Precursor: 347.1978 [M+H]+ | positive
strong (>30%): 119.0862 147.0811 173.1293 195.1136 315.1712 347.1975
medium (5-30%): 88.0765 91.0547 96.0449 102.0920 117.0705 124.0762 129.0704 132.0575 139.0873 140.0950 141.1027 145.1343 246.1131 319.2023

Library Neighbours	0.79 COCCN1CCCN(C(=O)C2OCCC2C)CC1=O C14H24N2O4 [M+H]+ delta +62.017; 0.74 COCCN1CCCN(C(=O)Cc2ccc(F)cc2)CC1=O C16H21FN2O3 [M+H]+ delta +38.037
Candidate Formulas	C19H26N2O4 (+3.7 ppm), C9H25ClF2N10 (-4.3 ppm), C16H30N2O4S (-6.1 ppm), C24H26O2 (-8.0 ppm), C12H23FN8O3 (+8.1 ppm); 39 CHNOPSFCl formulas within 10 ppm
Formula	C19H26N2O4
Precursor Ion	C19H27N2O4+
Smiles	COCCN1CCCN(C(=O)C2CCc3cc(C)ccc3O2)CC1=O
Name	1-(2-methoxyethyl)-4-(6-methyl-3,4-dihydro-2H-1-benzopyran-2-carbonyl)-1,4-diazepan-2-one
Instrument	Bruker timsTOF Pro 2
Collision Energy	20/40/60 eV combined
